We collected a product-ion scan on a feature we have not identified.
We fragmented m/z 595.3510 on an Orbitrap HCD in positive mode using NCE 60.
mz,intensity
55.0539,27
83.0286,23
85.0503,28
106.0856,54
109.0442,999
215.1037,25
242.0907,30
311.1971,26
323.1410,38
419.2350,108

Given [M+H]+, one obtains M = 595.3510 - 1.0073 = 594.3437 Da.
150 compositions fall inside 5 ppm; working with C31H43FN8O3 (-0.8 ppm; RDBE 14).
Top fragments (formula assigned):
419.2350 C24H28FN6+, loss of C7H16N2O3
323.1410 C17H16FN6+, loss of C14H28N2O3
109.0442 C7H6F+, loss of C24H38N8O3; fluorobenzyl
106.0856 C4H12NO2+, loss of C27H32FN7O
Cleaved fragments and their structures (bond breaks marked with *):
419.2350 *Cc1ccc(Nc2nc(NCc3ccc(F)cc3)nc(NCC3CCCCC3)n2)cc1
109.0442 *Cc1ccc(F)cc1
106.0856 *OCCOCCN
Matched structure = AP-III-a4, C31H43FN8O3, NCCOCCOCCNC(=O)Cc1ccc(Nc2nc(NCc3ccc(F)cc3)nc(NCC3CCCCC3)n2)cc1
